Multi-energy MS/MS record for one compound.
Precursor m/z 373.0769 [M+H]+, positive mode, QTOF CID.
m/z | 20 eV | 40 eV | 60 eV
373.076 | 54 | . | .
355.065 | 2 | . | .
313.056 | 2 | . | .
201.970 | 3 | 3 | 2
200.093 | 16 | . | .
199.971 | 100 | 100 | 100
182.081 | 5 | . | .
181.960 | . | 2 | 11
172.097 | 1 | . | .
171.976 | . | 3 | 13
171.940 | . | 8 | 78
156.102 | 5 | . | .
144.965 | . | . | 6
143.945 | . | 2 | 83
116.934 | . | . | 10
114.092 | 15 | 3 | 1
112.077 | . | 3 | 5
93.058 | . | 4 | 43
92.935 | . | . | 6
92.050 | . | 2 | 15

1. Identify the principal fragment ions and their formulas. 200.093 C9H14NO4+; 199.971 C7H7BrNO+; 181.960 C7H5BrN+; 171.976 C6H7BrN+; 171.940 C5H3BrNO+; 143.945 C4H3BrN+; 114.092 C6H12NO+; 93.058 C6H7N+
2. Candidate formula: C15H21BrN2O4
3. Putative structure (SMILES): CCn1cc(Br)cc1C(=O)N(CCC(=O)O)CC1CCCO1
